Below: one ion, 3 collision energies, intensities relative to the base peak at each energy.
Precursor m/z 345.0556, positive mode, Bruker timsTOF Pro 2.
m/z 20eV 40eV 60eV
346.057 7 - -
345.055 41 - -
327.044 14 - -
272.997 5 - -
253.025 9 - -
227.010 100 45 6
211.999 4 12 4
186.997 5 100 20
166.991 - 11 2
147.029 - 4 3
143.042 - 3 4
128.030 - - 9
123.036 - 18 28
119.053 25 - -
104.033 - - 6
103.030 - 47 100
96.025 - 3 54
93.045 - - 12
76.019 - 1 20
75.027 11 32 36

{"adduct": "[M+H]+", "fragments": "327.044 C11H14F3N2O2S2+, 227.010 C6H6F3N2O2S+, 211.999 C6H5F3NO2S+, 186.997 C6H4FN2O2S+, 119.053 C5H11OS+, 75.027 C3H7S+", "formula": "C11H15F3N2O3S2", "smiles": "CSC(CO)C(C)NS(=O)(=O)c1cccnc1C(F)(F)F"}
